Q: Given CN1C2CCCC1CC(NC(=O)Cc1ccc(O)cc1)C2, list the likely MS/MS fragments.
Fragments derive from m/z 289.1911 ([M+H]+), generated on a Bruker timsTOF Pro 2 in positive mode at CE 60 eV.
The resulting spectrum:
70.0664; 18 [C4H8N+]
77.0397; 38 [C6H5+]
79.0554; 52 [C6H7+]
80.0504; 4 [C5H6N+]
81.0709; 15 [C6H9+]
82.0660; 15 [C5H8N+]
91.0553; 19 [C7H7+]
94.0663; 3 [C6H8N+]
95.0740; 2 [C6H9N+]
96.0821; 19 [C6H10N+]
97.0895; 13 [C6H11N+]
107.0500; 100 [C7H7O+]
108.0809; 3 [C7H10N+]
110.0975; 4 [C7H12N+]
124.1130; 5 [C8H14N+]
138.1285; 17 [C9H16N+]
